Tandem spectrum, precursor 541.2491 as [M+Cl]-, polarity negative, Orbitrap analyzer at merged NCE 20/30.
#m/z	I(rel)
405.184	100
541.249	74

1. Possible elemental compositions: C36H36F2 (+2.4 ppm), C27H42N2O5S (-3.4 ppm), C33H43ClS (+4.5 ppm); 97 CHNOPSFCl formulas within 5 ppm
2. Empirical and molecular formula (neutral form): C27H42N2O5S
3. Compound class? Phenylpropanoids and polyketides > Macrolides and analogues > Epothilones and analogues
4. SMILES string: CC(=Cc1csc(C)n1)C1CC2OC2(C)CCCC(C)C(O)C(C)C(=O)C(C)(C)C(O)CC(=O)N1
5. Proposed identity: Ixabepilone
